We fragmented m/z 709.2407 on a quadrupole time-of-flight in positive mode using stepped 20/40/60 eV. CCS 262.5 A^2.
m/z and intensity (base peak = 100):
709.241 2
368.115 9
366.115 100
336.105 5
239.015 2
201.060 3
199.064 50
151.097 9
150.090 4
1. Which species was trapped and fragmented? [2M+Na]+
2. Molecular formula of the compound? C16H22FNO4S
3. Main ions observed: 366.115 C16H22FNNaO4S+, 150.090 C7H13NNaO+
4. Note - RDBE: 6
5. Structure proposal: CC(C(=O)NC(C)(C)C)S(=O)Cc1cc(F)cc2c1OCOC2
